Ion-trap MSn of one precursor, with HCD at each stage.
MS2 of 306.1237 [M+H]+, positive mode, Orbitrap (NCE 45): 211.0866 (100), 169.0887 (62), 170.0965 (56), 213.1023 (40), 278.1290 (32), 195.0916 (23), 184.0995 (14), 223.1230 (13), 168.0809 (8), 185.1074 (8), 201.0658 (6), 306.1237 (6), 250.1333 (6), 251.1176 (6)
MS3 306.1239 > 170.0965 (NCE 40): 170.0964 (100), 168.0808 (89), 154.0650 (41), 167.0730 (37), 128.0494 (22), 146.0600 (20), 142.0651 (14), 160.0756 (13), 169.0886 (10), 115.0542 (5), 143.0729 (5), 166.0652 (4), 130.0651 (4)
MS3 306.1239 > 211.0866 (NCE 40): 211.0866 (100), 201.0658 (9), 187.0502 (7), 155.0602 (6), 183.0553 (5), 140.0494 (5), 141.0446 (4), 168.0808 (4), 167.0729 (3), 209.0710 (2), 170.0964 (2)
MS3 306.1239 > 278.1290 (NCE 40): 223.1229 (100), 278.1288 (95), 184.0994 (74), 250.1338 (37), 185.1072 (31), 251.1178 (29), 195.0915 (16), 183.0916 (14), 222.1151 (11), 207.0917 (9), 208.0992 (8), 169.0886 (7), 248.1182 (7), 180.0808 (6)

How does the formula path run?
C18H16N3O2+ -(C6H4N2O2)-> C12H12N+
C18H16N3O2+ -(C5H5NO)-> C13H11N2O+
C18H16N3O2+ -(CO)-> C17H16N3O+
Anyone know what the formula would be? C18H15N3O2. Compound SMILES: O=C(NN=Cc1ccoc1)c1cc(C2CC2)nc2ccccc12.
